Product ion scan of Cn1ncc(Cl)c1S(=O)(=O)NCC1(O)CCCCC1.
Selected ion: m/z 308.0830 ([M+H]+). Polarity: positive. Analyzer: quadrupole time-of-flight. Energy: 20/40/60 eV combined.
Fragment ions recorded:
s [over 30%]	290.073 [C11H17ClN3O2S+] / 117.022 [C4H6ClN2+] / 207.995 [C5H7ClN3O2S+] / 308.085 [C11H19ClN3O3S+]
m [5 to 30%]	116.014 / 195.995 [C4H7ClN3O2S+] / 95.086 [C7H11+] / 75.995 / 178.968 [C4H4ClN2O2S+] / 89.003 / 180.984 [C4H6ClN2O2S+] / 115.006 [C4H4ClN2+]
CCS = 166.6
